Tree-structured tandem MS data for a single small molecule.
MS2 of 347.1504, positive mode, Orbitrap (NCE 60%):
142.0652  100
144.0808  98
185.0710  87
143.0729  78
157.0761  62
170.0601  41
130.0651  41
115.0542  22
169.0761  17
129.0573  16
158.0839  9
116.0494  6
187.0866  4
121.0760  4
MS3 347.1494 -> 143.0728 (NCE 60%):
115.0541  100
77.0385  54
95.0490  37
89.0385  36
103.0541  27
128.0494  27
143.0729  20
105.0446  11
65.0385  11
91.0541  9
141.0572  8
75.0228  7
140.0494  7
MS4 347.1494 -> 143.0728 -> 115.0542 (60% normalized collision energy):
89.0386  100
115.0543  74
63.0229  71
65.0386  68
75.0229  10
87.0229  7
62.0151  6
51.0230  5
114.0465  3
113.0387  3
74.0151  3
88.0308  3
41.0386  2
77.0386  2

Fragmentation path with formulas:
C20H19N4O2+ -(C10H10N3O2)-> C10H9N+ -(CH2N)-> C9H7+
{"adduct": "[M+H]+", "formula": "C20H18N4O2", "smiles": "CC(=O)Nc1ccc(C=NNC(=O)c2cc3ccccc3nc2C)cc1"}
